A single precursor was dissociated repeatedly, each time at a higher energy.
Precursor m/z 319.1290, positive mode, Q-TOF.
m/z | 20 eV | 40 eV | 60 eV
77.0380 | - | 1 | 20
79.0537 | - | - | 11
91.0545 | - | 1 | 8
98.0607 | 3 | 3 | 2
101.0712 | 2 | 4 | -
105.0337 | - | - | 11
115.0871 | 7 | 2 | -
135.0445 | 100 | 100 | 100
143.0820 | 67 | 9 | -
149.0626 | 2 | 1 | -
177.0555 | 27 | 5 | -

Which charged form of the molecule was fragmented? [M+H]+. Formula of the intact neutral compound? C16H18N2O5. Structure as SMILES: C1(=O)CC(N(CC)C(=O)CCc2ccc3c(c2)OCO3)C(=O)N1.
